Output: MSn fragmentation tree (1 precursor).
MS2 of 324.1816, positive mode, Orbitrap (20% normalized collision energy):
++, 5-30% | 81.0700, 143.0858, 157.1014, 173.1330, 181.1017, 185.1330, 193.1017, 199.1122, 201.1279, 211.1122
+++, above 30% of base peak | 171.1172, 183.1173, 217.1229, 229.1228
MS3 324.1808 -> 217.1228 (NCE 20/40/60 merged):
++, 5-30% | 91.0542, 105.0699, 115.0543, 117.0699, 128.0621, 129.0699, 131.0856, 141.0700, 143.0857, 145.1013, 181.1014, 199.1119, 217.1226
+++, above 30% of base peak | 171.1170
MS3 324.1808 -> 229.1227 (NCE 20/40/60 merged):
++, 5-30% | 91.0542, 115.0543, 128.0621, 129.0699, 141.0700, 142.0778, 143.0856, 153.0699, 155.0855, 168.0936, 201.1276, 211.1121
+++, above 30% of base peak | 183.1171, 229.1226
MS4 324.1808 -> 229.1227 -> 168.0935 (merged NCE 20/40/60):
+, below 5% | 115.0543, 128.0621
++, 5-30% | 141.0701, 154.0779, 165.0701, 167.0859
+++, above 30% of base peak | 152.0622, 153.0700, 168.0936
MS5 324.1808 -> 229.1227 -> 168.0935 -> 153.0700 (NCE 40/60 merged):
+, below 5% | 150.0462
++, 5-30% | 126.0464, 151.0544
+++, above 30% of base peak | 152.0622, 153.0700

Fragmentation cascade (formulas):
C17H26NO5+ -(C3H9NO3)-> C14H17O2+
C17H26NO5+ -(C2H9NO3)-> C15H17O2+ -(C2H5O2)-> C13H12+ -(CH3)-> C12H9+
{"adduct": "[M+NH4]+", "formula": "C17H22O5", "np_class": "Terpenoids; Sesquiterpenoids; Germacrane sesquiterpenoids", "smiles": "C=C1C(=O)OC2C=C(COC(C)=O)CCC=C(CO)CCC12", "name": "Perymeniolide", "reported_from": "Perymenium mendezii, Dicoma tomentosa, Dicoma schinzii, Dicoma capensis"}
